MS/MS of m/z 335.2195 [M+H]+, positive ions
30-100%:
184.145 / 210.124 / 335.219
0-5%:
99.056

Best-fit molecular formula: C16H26N6O2. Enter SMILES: Cn1cc(CCNC(=O)N2CCC(CN3CCNC3=O)CC2)cn1. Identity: N-[2-(1-methyl-1H-pyrazol-4-yl)ethyl]-4-[(2-oxoimidazolidin-1-yl)methyl]piperidine-1-carboxamide. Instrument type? Bruker timsTOF Pro 2. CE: 20 eV. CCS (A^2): 170.1.
